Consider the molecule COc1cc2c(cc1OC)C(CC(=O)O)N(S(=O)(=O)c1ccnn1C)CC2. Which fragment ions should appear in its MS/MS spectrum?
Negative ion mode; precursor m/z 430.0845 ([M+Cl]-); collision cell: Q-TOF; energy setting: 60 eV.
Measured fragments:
143.051 43 C10H7O-
145.006 66
146.038 42
147.045 999 C9H7O2-
160.015 30
162.095 20
163.068 51
CCS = 198.5
